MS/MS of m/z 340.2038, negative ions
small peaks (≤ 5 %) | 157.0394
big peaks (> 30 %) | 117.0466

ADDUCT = [M-H]-
NEUTRAL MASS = 341.2103
FORMULA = C20H27N3O2
GROUPS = amide, alcohol, tertiary amine, nitrile, benzene ring, pyrrolidine
SMILES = N#Cc1ccccc1NC(=O)CCN1CC(O)CC1C1CCCCC1
INSTRUMENT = Bruker timsTOF Pro 2
COLLISION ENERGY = 60 eV
CCS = 183.4
